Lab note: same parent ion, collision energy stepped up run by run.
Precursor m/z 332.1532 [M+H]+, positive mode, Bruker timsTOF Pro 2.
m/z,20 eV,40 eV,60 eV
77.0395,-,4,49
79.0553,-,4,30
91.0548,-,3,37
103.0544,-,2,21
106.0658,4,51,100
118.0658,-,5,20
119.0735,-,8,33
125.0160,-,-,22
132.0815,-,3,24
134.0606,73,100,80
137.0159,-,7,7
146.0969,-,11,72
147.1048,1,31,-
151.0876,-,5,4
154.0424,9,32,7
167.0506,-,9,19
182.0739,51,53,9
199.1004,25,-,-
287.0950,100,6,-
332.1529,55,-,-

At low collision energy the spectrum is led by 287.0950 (C16H16ClN2O+); at high energy, 106.0658 (C7H8N+) takes over.
Propose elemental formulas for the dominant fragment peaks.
287.0950 C16H16ClN2O+; 199.1004 C10H16ClN2+; 182.0739 C10H13ClN+; 154.0424 C8H9ClN+; 147.1048 C10H13N+; 146.0969 C10H12N+; 134.0606 C8H8NO+; 132.0815 C9H10N+
Give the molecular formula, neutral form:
C18H22ClN3O
Structure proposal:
Cc1ccc(CC(=O)NC(CN(C)C)c2ccc(Cl)cc2)cn1
Best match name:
N-[1-(4-chlorophenyl)-2-(dimethylamino)ethyl]-2-(6-methylpyridin-3-yl)acetamide
